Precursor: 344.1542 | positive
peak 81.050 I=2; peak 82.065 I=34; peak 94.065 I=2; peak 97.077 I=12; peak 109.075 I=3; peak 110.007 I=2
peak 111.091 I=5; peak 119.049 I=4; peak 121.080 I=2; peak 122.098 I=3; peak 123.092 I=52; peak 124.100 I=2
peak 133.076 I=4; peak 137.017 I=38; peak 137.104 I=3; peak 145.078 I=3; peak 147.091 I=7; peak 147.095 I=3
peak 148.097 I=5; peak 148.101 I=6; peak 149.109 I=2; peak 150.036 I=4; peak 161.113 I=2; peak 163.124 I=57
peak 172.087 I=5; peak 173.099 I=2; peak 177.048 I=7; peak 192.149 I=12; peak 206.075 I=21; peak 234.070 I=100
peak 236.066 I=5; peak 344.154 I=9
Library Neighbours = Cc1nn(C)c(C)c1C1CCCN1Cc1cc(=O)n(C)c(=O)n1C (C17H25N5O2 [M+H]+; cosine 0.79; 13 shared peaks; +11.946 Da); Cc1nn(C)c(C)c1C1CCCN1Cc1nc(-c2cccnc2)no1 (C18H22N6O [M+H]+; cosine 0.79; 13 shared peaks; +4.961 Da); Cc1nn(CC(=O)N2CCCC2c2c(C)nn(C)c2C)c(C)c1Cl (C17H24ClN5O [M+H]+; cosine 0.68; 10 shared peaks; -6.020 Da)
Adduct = [M+H]+
Candidate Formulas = C17H21N5OS (+0.7 ppm), C16H23ClFN3O2 (+1.9 ppm), C22H18FN3 (-4.5 ppm), C9H17F4N9O (-6.7 ppm), C11H21ClF3N7 (-8.7 ppm); 50 CHNOPSFCl formulas within 10 ppm
Formula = C17H21N5OS
Fragments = 234.070 C11H12N3OS+, 206.075 C10H12N3S+, 192.149 C11H18N3+, 163.124 C10H15N2+, 137.017 C6H5N2S+, 123.092 C7H11N2+, 97.077 C5H9N2+, 82.065 C5H8N+
Smiles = Cc1nn(C)c(C)c1C1CCCN1Cc1nc(-c2ccsc2)no1
Instrument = Bruker timsTOF Pro 2
Collision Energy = stepped 20/40/60 eV
Ccs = 170.9
